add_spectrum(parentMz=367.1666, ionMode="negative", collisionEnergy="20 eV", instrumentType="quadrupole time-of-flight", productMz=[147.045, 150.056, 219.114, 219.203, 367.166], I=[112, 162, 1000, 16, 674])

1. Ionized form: [M-H]-
2. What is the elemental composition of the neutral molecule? C21H24N2O4
3. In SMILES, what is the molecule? Cc1c(NC(=O)CCc2ccccc2O)cccc1C(=O)N1CCOCC1
